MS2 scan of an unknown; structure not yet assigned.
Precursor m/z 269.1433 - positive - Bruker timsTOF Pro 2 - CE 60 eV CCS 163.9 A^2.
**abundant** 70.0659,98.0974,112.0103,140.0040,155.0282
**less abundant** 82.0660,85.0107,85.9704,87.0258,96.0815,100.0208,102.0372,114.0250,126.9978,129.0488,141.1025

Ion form [M+H]+; neutral M computed as 269.1433 - 1.0073 = 268.1360.
Got 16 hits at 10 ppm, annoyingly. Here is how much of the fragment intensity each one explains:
C12H20N4OS +0.9 ppm, 100%
C10H22FN2O3P +3.0 ppm, 76%
C9H18F2N4O3 +4.9 ppm, 81%
Chosen: C12H20N4OS. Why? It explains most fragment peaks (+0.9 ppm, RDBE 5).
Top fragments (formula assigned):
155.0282 C6H7N2OS+, loss of C6H14N2
140.0040 C5H4N2OS+, loss of C7H17N2
112.0103 C4H4N2S+, loss of C8H17N2O
98.0974 C6H12N+, loss of C6H9N3OS
70.0659 C4H8N+, loss of C8H13N3OS
Fragmentation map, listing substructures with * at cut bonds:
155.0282 *C(=O)Nc1ncc(CC)s1
140.0040 *Cc1cnc(NC(*)=O)s1
112.0103 *Cc1cnc(N*)s1
98.0974 *C1CCN(C)CC1
All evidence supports C12H20N4OS with the connectivity c1nc(NC(=O)NC2CCN(C)CC2)sc1CC.
